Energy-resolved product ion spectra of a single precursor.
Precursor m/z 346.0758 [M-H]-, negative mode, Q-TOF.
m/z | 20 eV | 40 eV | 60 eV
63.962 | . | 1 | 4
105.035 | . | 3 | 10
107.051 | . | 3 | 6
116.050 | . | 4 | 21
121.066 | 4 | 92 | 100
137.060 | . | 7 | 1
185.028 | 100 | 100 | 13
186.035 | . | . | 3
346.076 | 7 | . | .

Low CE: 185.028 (C8H9O3S-) most intense. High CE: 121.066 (C8H9O-) most intense.
1. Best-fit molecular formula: C17H17NO5S
2. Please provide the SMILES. COCc1ccc(S(=O)(=O)N2c3ccccc3CC2C(=O)O)cc1
